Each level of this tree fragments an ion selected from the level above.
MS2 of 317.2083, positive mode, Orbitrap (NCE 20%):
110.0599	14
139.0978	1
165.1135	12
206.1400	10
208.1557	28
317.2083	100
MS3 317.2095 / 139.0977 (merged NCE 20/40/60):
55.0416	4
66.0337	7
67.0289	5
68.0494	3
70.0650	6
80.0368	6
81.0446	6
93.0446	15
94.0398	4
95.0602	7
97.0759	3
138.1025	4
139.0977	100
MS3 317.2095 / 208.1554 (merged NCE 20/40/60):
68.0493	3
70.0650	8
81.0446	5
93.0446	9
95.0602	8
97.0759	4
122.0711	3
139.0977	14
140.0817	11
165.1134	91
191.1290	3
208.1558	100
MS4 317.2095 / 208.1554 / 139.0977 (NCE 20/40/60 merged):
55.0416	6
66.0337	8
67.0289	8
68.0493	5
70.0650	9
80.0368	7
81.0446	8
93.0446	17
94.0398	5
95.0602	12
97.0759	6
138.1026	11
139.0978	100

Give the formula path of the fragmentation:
C16H25N6O+, minus C10H14N2O gives C6H11N4+
C16H25N6O+, minus C6H7NO gives C10H18N5+, minus C4H7N gives C6H11N4+
{"adduct": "[M+H]+", "formula": "C16H24N6O", "smiles": "c1(N(C)C)ccnc(N2CCN(Cc3c(C)noc3C)CC2)n1"}
